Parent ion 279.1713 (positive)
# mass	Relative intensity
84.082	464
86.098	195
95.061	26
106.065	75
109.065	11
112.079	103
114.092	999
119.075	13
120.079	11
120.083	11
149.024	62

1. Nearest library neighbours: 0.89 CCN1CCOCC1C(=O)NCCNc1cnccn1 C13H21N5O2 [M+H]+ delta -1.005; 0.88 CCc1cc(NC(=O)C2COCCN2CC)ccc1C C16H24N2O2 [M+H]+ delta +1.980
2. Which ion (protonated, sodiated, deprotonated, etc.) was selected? [M+H]+
3. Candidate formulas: C15H22N2O3 (+3.5 ppm), C10H23ClN6O (+6.6 ppm), C12H26N2O3S (-8.6 ppm), C8H19FN8O2 (+9.1 ppm), C10H20F2N6O (-9.5 ppm); 14 CHNOPSFCl formulas within 10 ppm
4. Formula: C15H22N2O3
5. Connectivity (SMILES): c1cc(CCO)ccc1NC(=O)C1CN(CC)CCO1
6. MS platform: Bruker timsTOF Pro 2
7. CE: 40 eV
